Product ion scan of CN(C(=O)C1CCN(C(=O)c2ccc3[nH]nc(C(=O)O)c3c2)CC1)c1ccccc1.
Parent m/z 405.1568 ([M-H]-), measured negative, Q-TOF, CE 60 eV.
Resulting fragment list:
#1 106.066(17) <C7H8N->
#2 116.039(100) <C7H4N2->
#3 144.032(14)
#4 172.052(37) <C9H6N3O->
#5 184.050(13)
#6 185.060(19)
#7 226.099(89) <C13H12N3O->
#8 254.094(26) <C14H12N3O2->
Collision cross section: 196.5
